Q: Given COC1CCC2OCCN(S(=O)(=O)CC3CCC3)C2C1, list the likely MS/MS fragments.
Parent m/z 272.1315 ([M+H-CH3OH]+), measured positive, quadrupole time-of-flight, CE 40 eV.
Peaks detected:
m/z (Th),Intensity,ion
81.0715,0.99,C6H9+
120.0819,1.00,C8H10N+
125.0386,0.12,
